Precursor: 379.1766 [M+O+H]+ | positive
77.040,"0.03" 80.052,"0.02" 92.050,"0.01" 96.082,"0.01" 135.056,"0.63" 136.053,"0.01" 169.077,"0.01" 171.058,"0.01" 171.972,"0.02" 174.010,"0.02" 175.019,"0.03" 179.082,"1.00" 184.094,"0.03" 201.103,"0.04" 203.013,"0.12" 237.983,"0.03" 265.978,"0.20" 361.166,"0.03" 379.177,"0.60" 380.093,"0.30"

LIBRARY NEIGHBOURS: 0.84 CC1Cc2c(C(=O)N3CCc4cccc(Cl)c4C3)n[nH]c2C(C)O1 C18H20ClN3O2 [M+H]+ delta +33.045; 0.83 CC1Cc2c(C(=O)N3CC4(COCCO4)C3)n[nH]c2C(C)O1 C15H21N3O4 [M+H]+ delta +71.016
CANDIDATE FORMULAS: C21H22N4O2 (+0.4 ppm), C11H29ClFN6O2P (-5.0 ppm), C15H30ClF3N2S (-7.2 ppm); 65 CHNOPSFCl formulas within 10 ppm
FORMULA: C21H22N4O2
DIAGNOSTIC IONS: 77.040 = phenyl
GROUPS: amide, nitrile, benzene ring, pyrazole
SMILES: CC1Cc2c(C(=O)N3CC=C(c4ccc(C#N)cc4)CC3)n[nH]c2C(C)O1
INSTRUMENT: Bruker timsTOF Pro 2
COLLISION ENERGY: stepped 20/40/60 eV
CCS: 198.0
